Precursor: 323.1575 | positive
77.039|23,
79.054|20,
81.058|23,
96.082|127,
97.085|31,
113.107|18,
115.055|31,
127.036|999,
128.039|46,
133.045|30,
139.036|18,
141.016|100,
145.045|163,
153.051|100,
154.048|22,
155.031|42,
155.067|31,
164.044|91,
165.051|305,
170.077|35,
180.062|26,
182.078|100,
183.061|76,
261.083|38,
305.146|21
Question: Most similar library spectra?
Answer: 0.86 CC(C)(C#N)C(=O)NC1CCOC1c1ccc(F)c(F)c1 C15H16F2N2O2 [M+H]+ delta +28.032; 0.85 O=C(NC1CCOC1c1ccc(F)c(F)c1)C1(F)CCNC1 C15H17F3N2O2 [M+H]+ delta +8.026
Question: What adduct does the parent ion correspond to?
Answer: [M+H]+
Question: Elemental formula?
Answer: C17H20F2N2O2
Question: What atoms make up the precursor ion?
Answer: C17H21F2N2O2+
Question: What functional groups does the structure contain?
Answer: amide, nitrile, benzene ring, aryl fluoride
Question: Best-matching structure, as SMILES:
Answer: CCC(C#N)(CC)C(=O)NC1CCOC1c1ccc(F)c(F)c1
Question: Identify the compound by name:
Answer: rac-2-cyano-N-[(2R,3S)-2-(3,4-difluorophenyl)oxolan-3-yl]-2-ethylbutanamide
Question: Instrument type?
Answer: Bruker timsTOF Pro 2
Question: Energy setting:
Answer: 40 eV
Question: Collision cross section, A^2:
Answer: 174.5
